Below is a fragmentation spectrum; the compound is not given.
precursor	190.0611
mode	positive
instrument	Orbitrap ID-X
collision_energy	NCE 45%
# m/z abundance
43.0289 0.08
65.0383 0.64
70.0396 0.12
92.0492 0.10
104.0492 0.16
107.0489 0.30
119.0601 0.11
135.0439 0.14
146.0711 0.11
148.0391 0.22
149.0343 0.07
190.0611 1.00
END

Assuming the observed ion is [M+H]+, M is 190.0611 - 1.0073 = 189.0538 Da.
At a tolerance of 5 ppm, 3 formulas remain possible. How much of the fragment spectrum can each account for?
C9H7N3O2 0.0 ppm, 100%
C6H11ClF3N +3.2 ppm, 0%
C4H10F3N3S -4.9 ppm, 35%
Checked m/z 107.0489 again - fits C7H7O+ under C9H7N3O2, nothing fits under C4H10F3N3S.
Note: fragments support C9H7N3O2 best. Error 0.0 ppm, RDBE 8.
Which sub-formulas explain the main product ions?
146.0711 C8H8N3+, loss of carbon dioxide (CO2)
107.0489 C7H7O+, loss of C2HN3O
70.0396 C2H4N3+, loss of C7H4O2
The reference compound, O=C(O)c1ccc(-n2cnnc2)cc1, has the formula C9H7N3O2.
